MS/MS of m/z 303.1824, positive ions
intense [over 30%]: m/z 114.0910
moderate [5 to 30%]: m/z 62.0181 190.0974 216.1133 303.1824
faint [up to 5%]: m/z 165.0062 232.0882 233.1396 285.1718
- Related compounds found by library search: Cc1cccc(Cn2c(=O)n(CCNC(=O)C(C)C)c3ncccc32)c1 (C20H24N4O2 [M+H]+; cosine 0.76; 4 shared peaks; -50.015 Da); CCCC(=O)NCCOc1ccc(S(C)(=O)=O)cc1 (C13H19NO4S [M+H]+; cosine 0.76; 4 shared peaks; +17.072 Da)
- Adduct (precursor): [M+H]+
- Molecular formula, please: C16H22N4O2
- Annotation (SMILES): CC(C)C(=O)NCCNc1nc2ccccc2n(CC)c1=O
- Instrument: Orbitrap ID-X
- CE: NCE 30%
